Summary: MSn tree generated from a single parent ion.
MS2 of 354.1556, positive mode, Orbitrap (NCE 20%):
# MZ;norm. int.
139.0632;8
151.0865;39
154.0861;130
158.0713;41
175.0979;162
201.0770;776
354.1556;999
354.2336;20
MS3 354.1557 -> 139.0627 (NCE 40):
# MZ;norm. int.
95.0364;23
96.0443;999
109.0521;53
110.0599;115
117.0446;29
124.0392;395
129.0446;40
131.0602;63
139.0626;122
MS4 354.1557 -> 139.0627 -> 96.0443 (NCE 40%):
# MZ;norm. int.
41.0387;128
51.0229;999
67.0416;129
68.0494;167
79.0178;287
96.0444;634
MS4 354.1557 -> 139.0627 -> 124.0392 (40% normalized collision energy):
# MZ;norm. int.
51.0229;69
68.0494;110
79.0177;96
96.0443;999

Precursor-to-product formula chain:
C18H20N5O3+ -(C11H11N4O)-> C7H9NO2+ -(C2H3O)-> C5H6NO+
C18H20N5O3+ -(C11H11N4O)-> C7H9NO2+ -(CH3)-> C6H6NO2+
Question: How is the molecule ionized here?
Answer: [M+H]+
Question: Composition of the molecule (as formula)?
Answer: C18H19N5O3
Question: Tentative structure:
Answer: COc1ccc(OC)c(NC(=O)NCc2cccnc2-n2ccnc2)c1
